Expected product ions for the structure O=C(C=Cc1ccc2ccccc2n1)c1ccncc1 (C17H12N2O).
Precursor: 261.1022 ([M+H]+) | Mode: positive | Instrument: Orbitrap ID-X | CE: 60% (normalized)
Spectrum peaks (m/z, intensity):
    78.0339 <100>
    232.1003 <53>
    106.0289 <47>
    80.0496 <42>
    218.0845 <40>
    233.1080 <39>
    231.0924 <36>
    206.0971 <31>
